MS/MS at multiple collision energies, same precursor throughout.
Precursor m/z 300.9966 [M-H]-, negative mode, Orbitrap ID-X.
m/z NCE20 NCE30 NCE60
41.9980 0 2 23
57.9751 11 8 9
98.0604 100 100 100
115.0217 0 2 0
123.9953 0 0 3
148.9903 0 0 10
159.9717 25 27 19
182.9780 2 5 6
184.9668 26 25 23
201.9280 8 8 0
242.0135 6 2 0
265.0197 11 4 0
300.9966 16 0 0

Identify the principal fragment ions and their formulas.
265.0197 C12H10ClN2OS-, 159.9717 C6H4Cl2N-, 98.0604 C5H8NO-, 57.9751 CNS-, 41.9980 CNO-
Which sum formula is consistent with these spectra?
C12H12Cl2N2OS
Any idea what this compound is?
N-[(2,4-dichlorophenyl)carbamothioyl]cyclobutanecarboxamide
Structural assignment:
O=C(NC(=S)Nc1ccc(Cl)cc1Cl)C1CCC1
